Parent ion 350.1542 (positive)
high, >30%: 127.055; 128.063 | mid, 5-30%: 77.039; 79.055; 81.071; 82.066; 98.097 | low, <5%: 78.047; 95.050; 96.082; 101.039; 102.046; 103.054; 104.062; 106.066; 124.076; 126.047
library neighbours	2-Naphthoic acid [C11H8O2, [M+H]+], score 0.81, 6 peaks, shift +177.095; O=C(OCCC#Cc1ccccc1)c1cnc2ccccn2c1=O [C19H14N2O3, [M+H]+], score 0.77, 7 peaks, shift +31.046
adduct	[M+H]+
candidate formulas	C17H23N3O3S (+2.6 ppm), C12H24ClN7OS (+5.1 ppm), C11H24N7O2PS (+5.6 ppm); 61 CHNOPSFCl formulas within 10 ppm
formula	C17H23N3O3S
fragments	128.063 C10H8+, 127.055 C10H7+, 98.097 C6H12N+, 95.050 C6H7O+, 82.066 C5H8N+, 81.071 C6H9+, 79.055 C6H7+, 77.039 C6H5+
groups	sulfonamide, urea, benzene ring, piperidine, alkyne
smiles	C#CCC(NC(=O)N1CCC(CS(N)(=O)=O)CC1)c1ccccc1
name	N-(1-phenylbut-3-yn-1-yl)-4-(sulfamoylmethyl)piperidine-1-carboxamide
instrument	Bruker timsTOF Pro 2
collision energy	60 eV
ccs	180.8
